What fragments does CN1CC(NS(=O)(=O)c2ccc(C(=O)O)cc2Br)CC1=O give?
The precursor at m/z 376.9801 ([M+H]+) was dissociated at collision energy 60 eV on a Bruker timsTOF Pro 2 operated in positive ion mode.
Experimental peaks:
peaks <- data.frame(productMz = c(98.0602, 142.0867, 154.9477, 154.9516, 160.0407),
  rel = c(38, 10, 100, 34, 37))
